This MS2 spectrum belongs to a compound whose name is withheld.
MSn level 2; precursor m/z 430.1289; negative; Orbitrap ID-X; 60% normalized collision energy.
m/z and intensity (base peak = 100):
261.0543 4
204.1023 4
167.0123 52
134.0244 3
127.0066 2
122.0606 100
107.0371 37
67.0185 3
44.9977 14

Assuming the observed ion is [M+HCOO]-, M is 430.1289 - 44.9982 = 385.1307 Da.
Candidates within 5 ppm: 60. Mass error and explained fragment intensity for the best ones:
C19H20ClN5O2 +0.4 ppm, 100%
C14H17F2N7O4 -0.8 ppm, 100%
C18H20N5O3P +0.8 ppm, 100%
C19H19F4NO3 +1.5 ppm, 100%
C14H21Cl2N9 +2.6 ppm, 100%
Fragment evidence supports C19H20ClN5O2 and C14H21Cl2N9 equally; accepted formula C19H20ClN5O2 at +0.4 ppm with RDBE 12.
Peak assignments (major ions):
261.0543 C12H10ClN4O-, loss of C8H11NO3
122.0606 C7H8NO-, loss of C13H13ClN4O3
67.0185 C4H3O-, loss of C16H18ClN5O3
Q: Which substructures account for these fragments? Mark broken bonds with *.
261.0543 *C(=O)C1CCN(c2nnc3c(Cl)cccn23)CC1
122.0606 *Nc1cccc(OC)c1
Solution: 1-{8-CHLORO-[1,2,4]TRIAZOLO[4,3-A]PYRIDIN-3-YL}-N-(3-METHOXYPHENYL)PIPERIDINE-4-CARBOXAMIDE (C19H20ClN5O2), SMILES O=C(Nc1cccc(OC)c1)C1CCN(c2nnc3c(Cl)cccn23)CC1.
